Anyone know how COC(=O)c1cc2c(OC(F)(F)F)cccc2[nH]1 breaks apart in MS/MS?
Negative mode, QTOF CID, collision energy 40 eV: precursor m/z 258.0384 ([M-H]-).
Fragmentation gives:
dominant (30-100%) | 84.9908; 133.0335; 172.0401
intermediate (5-30%) | 113.0271; 134.0411; 192.0474
minor (0-5%) | 114.0344; 189.0435; 258.0395
